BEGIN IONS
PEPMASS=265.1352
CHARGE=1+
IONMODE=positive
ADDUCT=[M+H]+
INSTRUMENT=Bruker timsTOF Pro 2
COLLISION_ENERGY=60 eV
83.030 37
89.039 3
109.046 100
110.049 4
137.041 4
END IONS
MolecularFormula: C14H17FN2O2
Any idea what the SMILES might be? Cc1ccc(F)cc1C(=O)N1CC(C)C(C(N)=O)C1
What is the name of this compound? (3S,4S)-1-(5-fluoro-2-methylbenzoyl)-4-methylpyrrolidine-3-carboxamide
